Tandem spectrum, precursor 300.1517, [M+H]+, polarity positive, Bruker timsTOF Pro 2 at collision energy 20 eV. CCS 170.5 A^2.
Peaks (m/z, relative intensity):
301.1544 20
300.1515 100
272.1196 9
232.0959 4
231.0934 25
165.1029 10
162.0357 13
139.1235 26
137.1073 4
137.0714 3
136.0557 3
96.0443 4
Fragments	231.0934 C13H12FN2O+, 162.0357 C9H5FNO+, 139.1235 C8H15N2+
Formula	C17H18FN3O
Smiles	O=C(c1cc2c(F)cccc2[nH]1)N1CCC(N2CC=CC2)C1
Name	2-[3-(2,5-dihydro-1H-pyrrol-1-yl)pyrrolidine-1-carbonyl]-4-fluoro-1H-indole
